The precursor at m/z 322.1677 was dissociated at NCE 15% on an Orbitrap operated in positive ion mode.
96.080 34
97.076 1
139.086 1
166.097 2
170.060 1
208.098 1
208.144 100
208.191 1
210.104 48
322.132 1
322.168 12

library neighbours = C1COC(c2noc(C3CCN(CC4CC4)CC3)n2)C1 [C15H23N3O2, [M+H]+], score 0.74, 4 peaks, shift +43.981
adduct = [M+H]+
formula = C15H20FN5O2
rdbe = 8
smiles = CC(C)c1noc(CN2CCC(Oc3ncc(F)cn3)CC2)n1
